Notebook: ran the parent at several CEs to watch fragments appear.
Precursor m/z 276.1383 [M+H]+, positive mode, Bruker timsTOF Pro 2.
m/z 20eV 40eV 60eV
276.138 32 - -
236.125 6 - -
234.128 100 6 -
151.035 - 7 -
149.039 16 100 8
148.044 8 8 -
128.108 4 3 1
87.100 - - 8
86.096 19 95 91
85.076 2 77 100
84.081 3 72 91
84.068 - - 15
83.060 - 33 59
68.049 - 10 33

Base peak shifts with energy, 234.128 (C9H20N3O2S+) first, then 85.076 (C4H9N2+) at the top of the ramp.
Q: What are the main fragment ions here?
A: 234.128 C9H20N3O2S+, 149.039 C4H9N2O2S+, 86.096 C5H12N+, 85.076 C4H9N2+, 84.081 C5H10N+, 84.068 C4H8N2+, 83.060 C4H7N2+, 68.049 C4H6N+
Q: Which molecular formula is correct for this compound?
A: C11H21N3O3S
Q: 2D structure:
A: CC(=O)N1CCN(S(=O)(=O)N2CCCCC2)CC1
